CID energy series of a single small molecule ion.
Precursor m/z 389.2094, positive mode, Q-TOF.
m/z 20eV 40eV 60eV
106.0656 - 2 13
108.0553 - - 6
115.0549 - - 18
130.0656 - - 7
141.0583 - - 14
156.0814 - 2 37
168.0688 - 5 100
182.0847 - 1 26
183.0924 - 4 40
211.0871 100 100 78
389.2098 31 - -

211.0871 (C13H11N2O+) is most intense at low collision energy but is overtaken by 168.0688 (C11H8N2+) at high collision energy.
1. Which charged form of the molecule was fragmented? [M+H]+
2. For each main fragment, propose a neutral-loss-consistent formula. 211.0871 C13H11N2O+, 183.0924 C12H11N2+, 182.0847 C12H10N2+, 168.0688 C11H8N2+, 106.0656 C7H8N+
3. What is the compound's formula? C22H24N6O
4. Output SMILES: CN(c1ccccc1)c1ccc(C(=O)NC2CCN(c3cccnn3)CC2)cn1
